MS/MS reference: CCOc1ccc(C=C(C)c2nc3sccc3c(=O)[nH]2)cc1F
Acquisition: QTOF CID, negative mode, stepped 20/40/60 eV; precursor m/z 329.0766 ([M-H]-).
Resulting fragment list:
ABUNDANT [> 30 %]: [299.0304 [C15H8FN2O2S-]; 300.0368 [C15H9FN2O2S-]; 329.0776 [C17H14FN2O2S-]]
LESS ABUNDANT [5–30 %]: [174.0360; 251.0282 [C14H7N2OS-]; 279.0236 [C15H7N2O2S-]; 285.0139 [C14H6FN2O2S-]]
LOW ABUNDANCE [≤ 5 %]: [126.0342; 154.0295; 155.0373; 160.0200; 256.0140 [C13H5FN2OS-]; 284.0063 [C14H5FN2O2S-]]
